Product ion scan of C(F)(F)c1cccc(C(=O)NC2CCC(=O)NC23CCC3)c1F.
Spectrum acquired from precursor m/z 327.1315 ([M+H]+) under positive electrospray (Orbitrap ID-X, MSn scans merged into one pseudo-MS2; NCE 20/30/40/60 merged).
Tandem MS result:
|| m/z || rel_int || Ion ||
|| 55.0177 || 18 || C3H3O+ ||
|| 75.0228 || 8 || C6H3+ ||
|| 82.0649 || 12 || C5H8N+ ||
|| 95.0854 || 8 || C7H11+ ||
|| 113.0396 || 11 ||  ||
|| 123.0352 || 8 ||  ||
|| 125.0196 || 19 || C7H3F2+ ||
|| 138.0912 || 56 || C8H12NO+ ||
|| 145.0259 || 72 || C7H4F3+ ||
|| 173.0209 || 100 || C8H4F3O+ ||
|| 309.1213 || 13 || C16H16F3N2O+ ||
|| 327.1315 || 29 || C16H18F3N2O2+ ||
